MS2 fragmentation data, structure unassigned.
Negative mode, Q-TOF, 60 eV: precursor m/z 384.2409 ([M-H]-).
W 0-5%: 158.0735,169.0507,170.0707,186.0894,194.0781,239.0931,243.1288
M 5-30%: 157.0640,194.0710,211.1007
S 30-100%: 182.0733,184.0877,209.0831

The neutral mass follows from [M-H]- as 384.2409 + 1.0073 = 385.2482 Da.
Mass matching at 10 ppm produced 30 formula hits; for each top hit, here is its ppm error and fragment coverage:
C21H31N5O2 +1.0 ppm, 99%
C19H36N3O3P -3.3 ppm, 79%
C20H36ClN3O2 -3.7 ppm, 55%
C18H32F5N3 -9.0 ppm, 58%
C26H31N3 -9.4 ppm, 48%
The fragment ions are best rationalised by C21H31N5O2 (delta +1.0 ppm, RDBE 9).
Proposed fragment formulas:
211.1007 C12H11N4-, loss of C9H19NO2
209.0831 C12H9N4-, loss of C9H21NO2
194.0710 C12H8N3-, loss of C9H22N2O2
184.0877 C11H10N3-, loss of C10H20N2O2
182.0733 C11H8N3-, loss of C10H22N2O2
Annotation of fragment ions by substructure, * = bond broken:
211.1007 *C1CC(c2nc(-c3cccnc3)c[nH]2)N(*)C1
209.0831 *C1CC(c2nc(-c3cccnc3)c[nH]2)N(*)C1
Formula C21H31N5O2 - structure CCC(C(=O)N1CC(OC)CC1c1nc(-c2cccnc2)c[nH]1)N(CC)CC.
